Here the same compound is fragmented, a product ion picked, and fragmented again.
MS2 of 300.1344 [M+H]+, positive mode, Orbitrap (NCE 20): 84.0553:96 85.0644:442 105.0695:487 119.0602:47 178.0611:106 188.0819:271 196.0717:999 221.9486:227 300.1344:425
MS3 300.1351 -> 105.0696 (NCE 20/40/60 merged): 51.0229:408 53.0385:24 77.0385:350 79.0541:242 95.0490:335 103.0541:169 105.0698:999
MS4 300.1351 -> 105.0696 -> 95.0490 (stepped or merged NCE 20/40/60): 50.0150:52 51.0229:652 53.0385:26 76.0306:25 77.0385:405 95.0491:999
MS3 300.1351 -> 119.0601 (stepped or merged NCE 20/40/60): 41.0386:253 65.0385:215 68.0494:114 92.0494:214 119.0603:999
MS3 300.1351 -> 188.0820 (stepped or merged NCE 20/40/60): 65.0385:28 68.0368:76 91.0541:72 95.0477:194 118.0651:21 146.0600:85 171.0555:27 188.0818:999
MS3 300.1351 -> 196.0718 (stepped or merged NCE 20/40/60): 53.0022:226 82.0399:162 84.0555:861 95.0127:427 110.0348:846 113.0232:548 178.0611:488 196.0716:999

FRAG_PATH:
C16H18N3O3+ -(C8H9N3O3)-> C8H9+
C16H18N3O3+ -(C6H8O2)-> C10H10N3O+
C16H18N3O3+ -(C8H8)-> C8H10N3O3+
formula	C16H17N3O3
smiles	C1CC1(C(=O)O)C(=O)Nc1ccn(C(C)c2ccccc2)n1
